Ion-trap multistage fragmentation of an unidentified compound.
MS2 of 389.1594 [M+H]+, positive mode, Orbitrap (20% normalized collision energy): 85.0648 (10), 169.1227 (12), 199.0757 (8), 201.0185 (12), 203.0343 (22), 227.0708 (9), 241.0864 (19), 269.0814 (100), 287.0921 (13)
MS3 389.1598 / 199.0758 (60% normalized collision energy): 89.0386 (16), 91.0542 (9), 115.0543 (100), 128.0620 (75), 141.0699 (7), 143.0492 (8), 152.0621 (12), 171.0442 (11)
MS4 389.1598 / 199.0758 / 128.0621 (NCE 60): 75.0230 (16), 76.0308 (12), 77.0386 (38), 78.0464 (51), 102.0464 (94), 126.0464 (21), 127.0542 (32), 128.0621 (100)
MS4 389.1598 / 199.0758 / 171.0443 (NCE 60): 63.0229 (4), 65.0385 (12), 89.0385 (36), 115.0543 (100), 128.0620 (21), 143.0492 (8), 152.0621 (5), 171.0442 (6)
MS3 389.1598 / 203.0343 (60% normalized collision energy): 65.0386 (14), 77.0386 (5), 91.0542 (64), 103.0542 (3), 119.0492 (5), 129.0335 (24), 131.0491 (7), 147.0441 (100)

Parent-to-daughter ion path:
C21H25O7+, minus C10H18O3 gives C11H7O4+
FORMULA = C21H24O7
SMILES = c1coc2c(OCC(OC(=O)CC(C)C)C(C)(C)O)c3oc(=O)ccc3cc12
NAME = Heraclenol 2'-O-isovalerate
